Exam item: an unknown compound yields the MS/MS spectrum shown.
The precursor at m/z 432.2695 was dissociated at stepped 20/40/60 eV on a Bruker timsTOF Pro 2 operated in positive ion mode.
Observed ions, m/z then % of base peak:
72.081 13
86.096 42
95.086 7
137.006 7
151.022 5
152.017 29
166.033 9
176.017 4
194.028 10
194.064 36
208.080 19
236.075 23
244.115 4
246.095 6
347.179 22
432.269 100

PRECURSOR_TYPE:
[M+H]+
Composition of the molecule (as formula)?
C24H37N3O2S
Resolved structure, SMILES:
CC(C)NC(=O)CSc1ccccc1C(=O)NCC1(N2CCCCC2)CCCCC1
